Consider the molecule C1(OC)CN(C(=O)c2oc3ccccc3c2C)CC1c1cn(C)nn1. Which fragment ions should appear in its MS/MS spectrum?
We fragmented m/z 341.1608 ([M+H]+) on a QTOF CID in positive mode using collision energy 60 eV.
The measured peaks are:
above 30% of base peak	77.0384 103.0546 159.0446
5-30%	94.0656 115.0545 131.0497
below 5%	102.0466 108.0815
